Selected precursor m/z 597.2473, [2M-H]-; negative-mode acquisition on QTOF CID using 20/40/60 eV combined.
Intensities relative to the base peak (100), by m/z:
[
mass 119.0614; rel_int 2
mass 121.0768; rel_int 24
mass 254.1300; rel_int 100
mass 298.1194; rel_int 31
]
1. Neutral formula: C16H17N3O3
2. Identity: 2-(3-{4H,5H,6H,7H-pyrazolo[1,5-a]pyridine-3-amido}phenyl)acetic acid
3. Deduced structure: O=C(O)Cc1cccc(NC(=O)c2cnn3c2CCCC3)c1
